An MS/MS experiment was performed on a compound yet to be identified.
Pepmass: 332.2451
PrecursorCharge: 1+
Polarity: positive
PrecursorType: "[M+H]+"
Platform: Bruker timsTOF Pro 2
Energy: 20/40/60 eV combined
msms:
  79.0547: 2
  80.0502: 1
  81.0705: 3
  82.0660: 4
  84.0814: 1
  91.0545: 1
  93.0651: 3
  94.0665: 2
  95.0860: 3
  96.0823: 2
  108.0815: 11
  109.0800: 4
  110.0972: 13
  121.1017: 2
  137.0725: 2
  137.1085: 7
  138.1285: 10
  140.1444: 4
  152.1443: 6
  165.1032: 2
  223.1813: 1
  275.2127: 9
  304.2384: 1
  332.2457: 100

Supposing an [M+H]+ ion, M works out to 332.2451 - 1.0073 = 331.2378 Da.
My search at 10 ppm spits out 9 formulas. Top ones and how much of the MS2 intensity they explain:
C15H30FN5O2 -1.6 ppm, 75%
C18H29N5O +1.9 ppm, 86%
C15H33N5OS -8.3 ppm, 78%
Top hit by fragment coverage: C18H29N5O [+1.9 ppm, RDBE 7]
So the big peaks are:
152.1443 C10H18N+, loss of C8H12N4O
140.1444 C9H18N+, loss of C9H12N4O
138.1285 C9H16N+, loss of C9H14N4O
110.0972 C7H12N+, loss of C11H18N4O
108.0815 C7H10N+, loss of C11H20N4O
82.0660 C5H8N+, loss of C13H22N4O
Structural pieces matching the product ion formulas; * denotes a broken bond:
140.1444 *N1CCCC2CCCCC21
138.1285 *N1CCCC2CCCCC21
82.0660 *C1CCNCC1
It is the C18H29N5O compound drawn as O=C(Cn1cc(C2CCNCC2)nn1)N1CCCC2CCCCC21.
Positional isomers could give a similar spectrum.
